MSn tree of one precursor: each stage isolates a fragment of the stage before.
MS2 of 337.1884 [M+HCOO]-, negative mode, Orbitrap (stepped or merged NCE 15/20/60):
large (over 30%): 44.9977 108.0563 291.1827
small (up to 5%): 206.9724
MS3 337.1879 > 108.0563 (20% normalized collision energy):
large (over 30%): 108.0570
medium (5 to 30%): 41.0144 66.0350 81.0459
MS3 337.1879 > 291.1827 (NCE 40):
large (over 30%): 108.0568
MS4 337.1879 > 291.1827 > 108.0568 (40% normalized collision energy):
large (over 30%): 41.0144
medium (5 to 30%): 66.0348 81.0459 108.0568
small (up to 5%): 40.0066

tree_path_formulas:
C16H25N4O4- -(C11H19NO4)-> C5H6N3-
C16H25N4O4- -(CH2O2)-> C15H23N4O2- -(C10H17NO2)-> C5H6N3-
Formula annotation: C15H24N4O2. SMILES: CC(Cn1cc(C2CC2)nn1)NC(=O)C1(C)CCCOC1.
